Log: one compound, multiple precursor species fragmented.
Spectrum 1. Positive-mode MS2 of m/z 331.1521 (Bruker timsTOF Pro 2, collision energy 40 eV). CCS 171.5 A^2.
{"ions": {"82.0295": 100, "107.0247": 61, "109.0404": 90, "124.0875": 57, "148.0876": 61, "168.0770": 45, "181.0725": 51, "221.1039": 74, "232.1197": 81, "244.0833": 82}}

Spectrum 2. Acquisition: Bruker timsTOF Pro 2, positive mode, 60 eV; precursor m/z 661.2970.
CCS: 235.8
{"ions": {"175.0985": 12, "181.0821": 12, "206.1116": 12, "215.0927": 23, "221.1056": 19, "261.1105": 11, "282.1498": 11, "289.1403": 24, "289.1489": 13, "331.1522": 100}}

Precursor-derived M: 330.1448 from 331.1521 as [M+H]+; 330.1449 from 661.2970 as [2M+H]+.
Suggest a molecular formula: C15H18N6O3
Annotate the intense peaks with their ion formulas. from the [2M+H]+ precursor, 331.1522 C15H19N6O3+; 289.1403 C13H17N6O2+; 261.1105 C11H13N6O2+; 215.0927 C11H11N4O+; 175.0985 C9H11N4+
Enter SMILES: Cc1nc(C2CCCN(c3c(C#N)c(=O)n(C)c(=O)n3C)C2)no1
